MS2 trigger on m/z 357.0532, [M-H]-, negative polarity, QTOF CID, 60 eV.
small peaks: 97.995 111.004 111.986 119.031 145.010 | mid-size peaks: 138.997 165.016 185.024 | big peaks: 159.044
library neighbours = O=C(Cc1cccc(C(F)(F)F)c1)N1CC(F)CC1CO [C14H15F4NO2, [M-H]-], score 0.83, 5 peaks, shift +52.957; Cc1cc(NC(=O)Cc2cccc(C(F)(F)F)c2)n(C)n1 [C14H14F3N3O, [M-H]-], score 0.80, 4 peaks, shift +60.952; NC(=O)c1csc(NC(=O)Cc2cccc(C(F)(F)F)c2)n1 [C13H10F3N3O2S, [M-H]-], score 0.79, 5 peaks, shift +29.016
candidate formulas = C15H13F3N2O3S (+1.6 ppm), C8H17Cl2N8O2P (+4.4 ppm), C13H20Cl2O7 (+5.2 ppm); 153 CHNOPSFCl formulas within 10 ppm
formula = C15H13F3N2O3S
groups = ester, amide, methoxy, benzene ring, thiazole, trifluoromethyl
smiles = COC(=O)Cc1csc(NC(=O)Cc2cccc(C(F)(F)F)c2)n1
